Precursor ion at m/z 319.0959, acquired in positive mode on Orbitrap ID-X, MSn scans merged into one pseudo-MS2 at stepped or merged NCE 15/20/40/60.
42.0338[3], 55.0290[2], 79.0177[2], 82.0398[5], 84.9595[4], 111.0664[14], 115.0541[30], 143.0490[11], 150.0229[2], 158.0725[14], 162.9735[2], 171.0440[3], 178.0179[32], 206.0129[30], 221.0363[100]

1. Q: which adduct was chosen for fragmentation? [M+H]+
2. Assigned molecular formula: C15H15ClN4O2
3. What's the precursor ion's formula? C15H16ClN4O2+
4. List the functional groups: methoxy, benzene ring, furan, aryl chloride
5. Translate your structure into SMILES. c1c(-c2ccc(CNc3n[nH]c(C)n3)o2)ccc(OC)c1Cl
